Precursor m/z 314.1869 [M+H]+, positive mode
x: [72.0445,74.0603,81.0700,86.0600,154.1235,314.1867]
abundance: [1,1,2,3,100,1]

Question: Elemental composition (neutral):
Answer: C18H23N3O2
Question: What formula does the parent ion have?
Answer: C18H24N3O2+
Question: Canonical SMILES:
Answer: c1ccc(Cc2noc(CN3CCOC4CCCCC43)n2)cc1
Question: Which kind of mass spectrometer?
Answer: Bruker timsTOF Pro 2
Question: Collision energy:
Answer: stepped 20/40/60 eV
Question: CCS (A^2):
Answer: 172.9
